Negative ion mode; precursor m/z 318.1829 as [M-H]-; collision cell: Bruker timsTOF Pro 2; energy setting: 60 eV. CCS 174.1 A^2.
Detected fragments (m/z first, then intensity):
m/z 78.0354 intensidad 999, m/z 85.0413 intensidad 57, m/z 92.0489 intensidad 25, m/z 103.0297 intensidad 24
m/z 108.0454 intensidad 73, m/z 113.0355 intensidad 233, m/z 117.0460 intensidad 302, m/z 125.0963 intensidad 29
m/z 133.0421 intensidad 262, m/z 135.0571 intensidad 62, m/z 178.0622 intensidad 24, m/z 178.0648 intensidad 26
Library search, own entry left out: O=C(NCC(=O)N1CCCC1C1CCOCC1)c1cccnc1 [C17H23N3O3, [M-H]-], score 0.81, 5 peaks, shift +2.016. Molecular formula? C17H25N3O3. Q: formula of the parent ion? C17H24N3O3-. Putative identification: N-(2-cyclohexyl-2-hydroxypropyl)-2-[(pyridin-3-yl)formamido]acetamide. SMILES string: CC(O)(CNC(=O)CNC(=O)c1cccnc1)C1CCCCC1.
